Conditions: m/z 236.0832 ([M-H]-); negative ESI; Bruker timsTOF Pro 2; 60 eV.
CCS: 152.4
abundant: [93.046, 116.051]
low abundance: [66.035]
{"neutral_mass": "237.0902", "formula": "C14H11N3O", "precursor_ion": "C14H10N3O-", "groups": "amide; benzene ring; pyridine; indole", "smiles": "O=C(Nc1ccncc1)c1cc2ccccc2[nH]1", "name": "N-(pyridin-4-yl)-1H-indole-2-carboxamide"}
